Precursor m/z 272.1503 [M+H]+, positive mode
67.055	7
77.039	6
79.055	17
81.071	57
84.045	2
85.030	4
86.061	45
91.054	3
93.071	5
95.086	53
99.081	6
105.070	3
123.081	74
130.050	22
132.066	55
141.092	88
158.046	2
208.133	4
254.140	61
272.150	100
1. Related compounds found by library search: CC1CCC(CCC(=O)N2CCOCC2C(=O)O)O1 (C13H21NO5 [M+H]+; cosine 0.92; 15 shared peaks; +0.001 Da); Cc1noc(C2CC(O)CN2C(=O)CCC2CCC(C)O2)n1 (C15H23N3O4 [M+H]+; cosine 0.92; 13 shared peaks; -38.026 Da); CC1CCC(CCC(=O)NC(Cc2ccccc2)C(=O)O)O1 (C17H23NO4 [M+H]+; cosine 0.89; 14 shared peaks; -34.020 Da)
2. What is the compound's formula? C13H21NO5
3. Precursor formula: C13H22NO5+
4. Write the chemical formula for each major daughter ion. 254.140 C13H20NO4+; 141.092 C8H13O2+; 132.066 C5H10NO3+; 130.050 C5H8NO3+; 123.081 C8H11O+; 95.086 C7H11+; 86.061 C4H8NO+; 81.071 C6H9+
5. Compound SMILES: CC1CCC(CCC(=O)N2CCOC(C(=O)O)C2)O1
6. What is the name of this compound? 4-[3-(5-methyloxolan-2-yl)propanoyl]morpholine-2-carboxylic acid
7. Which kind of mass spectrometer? Bruker timsTOF Pro 2
8. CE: stepped 20/40/60 eV
